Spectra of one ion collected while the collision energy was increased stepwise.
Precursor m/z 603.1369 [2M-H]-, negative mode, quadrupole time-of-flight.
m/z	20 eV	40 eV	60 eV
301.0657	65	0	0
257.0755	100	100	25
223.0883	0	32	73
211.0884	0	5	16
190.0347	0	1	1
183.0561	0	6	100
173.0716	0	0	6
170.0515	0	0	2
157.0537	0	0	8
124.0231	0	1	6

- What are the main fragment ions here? 257.0755 C14H13N2OS-
- Proposed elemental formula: C15H14N2O3S
- Exam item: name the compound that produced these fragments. 2-[3-(2-cyclopropyl-1,3-thiazole-4-amido)phenyl]acetic acid
- Which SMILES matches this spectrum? O=C(O)Cc1cccc(NC(=O)c2csc(C3CC3)n2)c1
